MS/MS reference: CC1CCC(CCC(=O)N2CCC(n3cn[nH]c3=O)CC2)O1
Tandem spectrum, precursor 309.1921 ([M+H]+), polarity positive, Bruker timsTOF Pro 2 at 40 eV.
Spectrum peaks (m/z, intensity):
[77.0395,0.02]
[79.0551,0.09]
[81.0706,0.48]
[84.0816,0.41]
[85.0291,0.04]
[86.0356,0.05]
[93.0707,0.06]
[95.0862,0.64]
[99.0814,0.06]
[123.0813,0.23]
[124.0516,0.04]
[141.0912,0.04]
[152.0830,0.12]
[169.1090,1.00]
[195.0882,0.16]
[291.1823,0.03]
Collision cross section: 170.4
